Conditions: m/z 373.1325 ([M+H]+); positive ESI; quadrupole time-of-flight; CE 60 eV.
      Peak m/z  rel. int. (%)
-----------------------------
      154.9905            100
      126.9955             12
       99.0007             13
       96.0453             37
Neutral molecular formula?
C20H21ClN2O3
Interpreted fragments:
154.9905 C7H4ClO2+; 126.9955 C6H4ClO+; 99.0007 C5H4Cl+; 96.0453 C5H6NO+
Suggested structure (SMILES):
O=C(c1ccc(OC2CCC2)cc1Cl)N1CCC(Oc2ccncc2)C1
